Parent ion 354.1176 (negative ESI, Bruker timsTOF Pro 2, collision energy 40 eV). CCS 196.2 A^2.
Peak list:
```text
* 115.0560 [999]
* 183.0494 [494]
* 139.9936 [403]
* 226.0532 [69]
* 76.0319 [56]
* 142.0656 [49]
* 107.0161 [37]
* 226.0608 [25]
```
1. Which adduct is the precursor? [M-H]-
2. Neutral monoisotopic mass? 355.1242
3. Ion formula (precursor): C20H20NO3S-
4. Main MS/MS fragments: 226.0532 C10H12NO3S-, 183.0494 C9H11O2S-, 142.0656 C10H8N-, 139.9936 C6H4O2S-, 115.0560 C9H7-, 107.0161 C3H7O2S-, 76.0319 C6H4-
5. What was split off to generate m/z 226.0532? C10H8
6. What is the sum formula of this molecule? C20H21NO3S
7. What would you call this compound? rac-N-[(1R,1aS,6aS)-1H,1aH,6H,6aH-cyclopropa[a]inden-1-yl]-4-(propane-2-sulfonyl)benzamide
8. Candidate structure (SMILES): CC(C)S(=O)(=O)c1ccc(C(=O)NC2C3Cc4ccccc4C32)cc1
